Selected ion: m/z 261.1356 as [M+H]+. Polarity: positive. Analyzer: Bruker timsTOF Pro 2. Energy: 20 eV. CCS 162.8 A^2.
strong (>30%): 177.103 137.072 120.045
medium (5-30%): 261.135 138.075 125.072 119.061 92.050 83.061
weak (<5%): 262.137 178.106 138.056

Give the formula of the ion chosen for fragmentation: C13H17N4O2+. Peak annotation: 177.103 C10H13N2O+, 137.072 C7H9N2O+, 125.072 C6H9N2O+, 120.045 C7H6NO+, 92.050 C6H6N+. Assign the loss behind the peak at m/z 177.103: C3H4N2O. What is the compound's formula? C13H16N4O2. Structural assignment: Cc1cccc(C(=O)NC(C)(C)c2noc(C)n2)n1.
